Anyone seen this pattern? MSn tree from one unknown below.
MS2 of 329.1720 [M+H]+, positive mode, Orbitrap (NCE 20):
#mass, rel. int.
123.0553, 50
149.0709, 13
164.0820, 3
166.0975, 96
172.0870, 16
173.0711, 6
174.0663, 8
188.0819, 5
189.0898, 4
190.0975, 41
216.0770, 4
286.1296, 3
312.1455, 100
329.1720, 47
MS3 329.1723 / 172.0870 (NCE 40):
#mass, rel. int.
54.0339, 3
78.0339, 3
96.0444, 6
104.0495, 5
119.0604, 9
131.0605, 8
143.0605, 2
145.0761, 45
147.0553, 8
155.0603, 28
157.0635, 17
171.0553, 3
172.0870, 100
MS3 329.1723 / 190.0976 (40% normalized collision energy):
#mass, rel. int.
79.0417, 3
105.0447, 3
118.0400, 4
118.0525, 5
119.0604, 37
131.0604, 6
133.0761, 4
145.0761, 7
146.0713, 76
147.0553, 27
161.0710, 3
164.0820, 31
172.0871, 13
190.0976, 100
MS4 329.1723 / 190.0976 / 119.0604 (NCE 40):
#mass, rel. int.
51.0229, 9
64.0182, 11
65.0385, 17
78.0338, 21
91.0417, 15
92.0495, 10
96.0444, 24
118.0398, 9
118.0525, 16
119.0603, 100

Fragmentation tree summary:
C16H21N6O2+, minus C6H11N3O2 gives C10H10N3+
C16H21N6O2+, minus C6H9N3O gives C10H12N3O+, minus C3H5NO gives C7H7N2+
formula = C16H20N6O2
smiles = Cc1cc(C(=O)N2CCN(c3ncccc3C(N)=O)CC2)n(C)n1
